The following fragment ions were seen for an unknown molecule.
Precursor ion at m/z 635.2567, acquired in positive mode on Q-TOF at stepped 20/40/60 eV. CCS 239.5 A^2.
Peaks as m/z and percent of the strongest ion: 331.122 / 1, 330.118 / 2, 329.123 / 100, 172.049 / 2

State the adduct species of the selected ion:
[2M+Na]+
Deduce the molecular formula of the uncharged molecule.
C14H18N4O4
Which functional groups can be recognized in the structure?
amide, methoxy, pyrazole
Translate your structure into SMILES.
COC1CCOCC1NC(=O)c1cc(Cn2cccn2)on1
